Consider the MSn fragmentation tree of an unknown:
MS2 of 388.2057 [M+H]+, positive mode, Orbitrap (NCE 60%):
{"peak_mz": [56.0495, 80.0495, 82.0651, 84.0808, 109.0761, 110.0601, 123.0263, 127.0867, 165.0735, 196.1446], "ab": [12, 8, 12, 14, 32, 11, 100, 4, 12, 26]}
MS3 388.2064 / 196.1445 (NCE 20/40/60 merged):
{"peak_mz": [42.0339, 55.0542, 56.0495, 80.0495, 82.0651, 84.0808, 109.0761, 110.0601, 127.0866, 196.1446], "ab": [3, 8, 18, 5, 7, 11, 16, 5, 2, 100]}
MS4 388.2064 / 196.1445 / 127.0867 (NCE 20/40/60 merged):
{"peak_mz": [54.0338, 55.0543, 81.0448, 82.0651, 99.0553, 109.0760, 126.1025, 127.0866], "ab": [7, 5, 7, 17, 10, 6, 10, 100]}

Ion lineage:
C21H30N3O2S+, minus C11H12OS gives C10H18N3O+, minus C4H7N gives C6H11N2O+
- Write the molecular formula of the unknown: C21H29N3O2S
- Give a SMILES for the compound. CC(C)Sc1ccc(CC(=O)N2CCC(c3nnc(C(C)C)o3)CC2)cc1
